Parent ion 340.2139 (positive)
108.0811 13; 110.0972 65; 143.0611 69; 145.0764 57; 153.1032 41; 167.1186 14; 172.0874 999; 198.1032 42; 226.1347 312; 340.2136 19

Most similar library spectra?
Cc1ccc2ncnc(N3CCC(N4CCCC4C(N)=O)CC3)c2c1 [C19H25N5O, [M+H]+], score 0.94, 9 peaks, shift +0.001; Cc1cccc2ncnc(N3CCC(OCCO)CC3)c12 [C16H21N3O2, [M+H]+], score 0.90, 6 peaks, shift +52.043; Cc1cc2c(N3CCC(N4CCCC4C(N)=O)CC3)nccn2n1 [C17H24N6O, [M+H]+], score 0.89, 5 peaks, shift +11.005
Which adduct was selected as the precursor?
[M+H]+
Molecular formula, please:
C19H25N5O
Translate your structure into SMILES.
c1ccc(C)c2c(N3CCC(N4CCCC4C(N)=O)CC3)ncnc12
Instrument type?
Bruker timsTOF Pro 2
Collision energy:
40 eV
Collision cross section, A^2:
182.0
